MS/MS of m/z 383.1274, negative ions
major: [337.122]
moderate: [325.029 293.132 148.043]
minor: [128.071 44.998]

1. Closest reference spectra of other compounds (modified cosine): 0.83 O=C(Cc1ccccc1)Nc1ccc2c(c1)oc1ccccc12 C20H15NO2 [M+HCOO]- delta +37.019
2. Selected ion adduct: [M+HCOO]-
3. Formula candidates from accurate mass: C9H17ClF2N10 (-0.7 ppm), C16H22N2O4S (-2.5 ppm), C22H17F3 (+2.8 ppm), C16H19F5O2 (-3.9 ppm); 35 CHNOPSFCl formulas within 5 ppm
4. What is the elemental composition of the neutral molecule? C16H22N2O4S
5. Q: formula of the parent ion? C17H23N2O6S-
6. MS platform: Orbitrap ID-X
7. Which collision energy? 20% (normalized)
